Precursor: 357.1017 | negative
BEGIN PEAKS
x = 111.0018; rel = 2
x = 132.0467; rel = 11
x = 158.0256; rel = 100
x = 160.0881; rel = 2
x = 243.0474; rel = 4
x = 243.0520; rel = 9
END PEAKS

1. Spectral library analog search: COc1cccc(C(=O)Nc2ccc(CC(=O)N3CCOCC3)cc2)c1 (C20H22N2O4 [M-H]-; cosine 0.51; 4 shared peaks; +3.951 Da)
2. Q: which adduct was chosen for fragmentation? [M-H]-
3. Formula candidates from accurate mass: C19H19ClN2O3 (+1.6 ppm), C14H24F2O4S2 (+1.6 ppm), C9H17ClF2N8O3 (+2.7 ppm), C17H18N4O3S (-2.8 ppm); 105 CHNOPSFCl formulas within 10 ppm
4. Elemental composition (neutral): C19H19ClN2O3
5. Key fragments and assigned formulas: 158.0256 C9H4NO2-, 132.0467 C8H6NO-
6. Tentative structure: O=C(Nc1ccc(CC(=O)N2CCOCC2)cc1)c1cccc(Cl)c1
7. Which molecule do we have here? 3-chloro-N-{4-[2-(morpholin-4-yl)-2-oxoethyl]phenyl}benzamide
8. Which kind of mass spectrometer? Bruker timsTOF Pro 2
9. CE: 60 eV
10. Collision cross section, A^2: 192.2
